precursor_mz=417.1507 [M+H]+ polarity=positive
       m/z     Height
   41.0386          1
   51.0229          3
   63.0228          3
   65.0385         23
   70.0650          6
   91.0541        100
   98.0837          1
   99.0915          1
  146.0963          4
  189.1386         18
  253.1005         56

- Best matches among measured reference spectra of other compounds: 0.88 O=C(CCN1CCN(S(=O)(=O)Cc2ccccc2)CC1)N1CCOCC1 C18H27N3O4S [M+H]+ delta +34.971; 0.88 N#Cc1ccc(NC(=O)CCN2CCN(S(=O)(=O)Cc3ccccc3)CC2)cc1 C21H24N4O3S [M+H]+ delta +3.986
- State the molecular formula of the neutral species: C19H21FN6O2S
- Diagnostic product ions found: 91.0541 = benzyl/tropylium
- Compound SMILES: O=S(=O)(Cc1ccccc1)N1CCN(Cc2nnnn2-c2cccc(F)c2)CC1
- MS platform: Orbitrap ID-X, MSn scans merged into one pseudo-MS2
- Collision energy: stepped or merged NCE 15/20/40/60
